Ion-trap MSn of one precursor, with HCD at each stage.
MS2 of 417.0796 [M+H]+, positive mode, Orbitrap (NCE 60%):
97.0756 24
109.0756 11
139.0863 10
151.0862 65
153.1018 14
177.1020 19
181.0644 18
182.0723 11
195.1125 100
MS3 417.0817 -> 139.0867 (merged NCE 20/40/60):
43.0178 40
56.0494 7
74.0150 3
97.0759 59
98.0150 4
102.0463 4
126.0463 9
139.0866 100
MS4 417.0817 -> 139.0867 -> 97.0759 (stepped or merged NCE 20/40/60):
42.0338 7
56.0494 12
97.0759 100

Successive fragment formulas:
C20H22BrN2O3+ -(C13H11BrO2)-> C7H11N2O+ -(C2H2O)-> C5H9N2+
1. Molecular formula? C20H21BrN2O3
2. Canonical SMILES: c12ccc(Br)cc1ccc(OCC(O)Cn1nc(C)c(C(C)=O)c1C)c2
